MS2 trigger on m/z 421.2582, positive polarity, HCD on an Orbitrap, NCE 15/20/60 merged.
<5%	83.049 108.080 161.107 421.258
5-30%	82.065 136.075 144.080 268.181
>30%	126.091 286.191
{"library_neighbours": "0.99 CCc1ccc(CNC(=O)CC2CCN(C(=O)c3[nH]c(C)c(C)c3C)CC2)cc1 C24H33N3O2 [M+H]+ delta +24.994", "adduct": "[M+H]+", "neutral_mass": "420.2525", "candidate_formulas": "C20H32F4N4O (-0.7 ppm), C18H37FN6S2 (+1.0 ppm), C25H40OS2 (-2.7 ppm), C25H32N4O2 (-3.8 ppm), C17H34ClFN8O (-4.5 ppm); 27 CHNOPSFCl formulas within 5 ppm", "formula": "C25H32N4O2", "fragments": "286.191 C17H24N3O+; 268.181 C17H22N3+; 144.080 C10H10N+; 136.075 C8H10NO+; 126.091 C7H12NO+; 83.049 C5H7O+; 82.065 C5H8N+", "name": "N-[2-(1H-indol-3-yl)ethyl]-2-[1-(3,4,5-trimethyl-1H-pyrrole-2-carbonyl)piperidin-4-yl]acetamide", "smiles": "Cc1[nH]c(C(=O)N2CCC(CC(=O)NCCc3c[nH]c4ccccc34)CC2)c(C)c1C"}
